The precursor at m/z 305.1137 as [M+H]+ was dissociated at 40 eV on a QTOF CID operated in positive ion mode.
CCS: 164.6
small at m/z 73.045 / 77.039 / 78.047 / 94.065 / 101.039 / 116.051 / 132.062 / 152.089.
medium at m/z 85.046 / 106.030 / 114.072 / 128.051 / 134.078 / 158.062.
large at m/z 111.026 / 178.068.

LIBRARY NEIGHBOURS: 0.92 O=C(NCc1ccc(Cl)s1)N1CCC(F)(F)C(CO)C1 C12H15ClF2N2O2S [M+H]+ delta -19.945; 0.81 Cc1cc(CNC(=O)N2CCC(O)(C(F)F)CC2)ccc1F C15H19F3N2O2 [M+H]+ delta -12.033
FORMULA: C13H18F2N2O2S
FRAGMENTS: 178.068 C7H10F2NO2+, 134.078 C6H10F2N+, 114.072 C6H9FN+, 111.026 C6H7S+, 85.046 C5H6F+
GROUPS: alcohol, urea, piperidine, thiophene
SMILES: Cc1ccc(CNC(=O)N2CCC(F)(F)C(CO)C2)s1
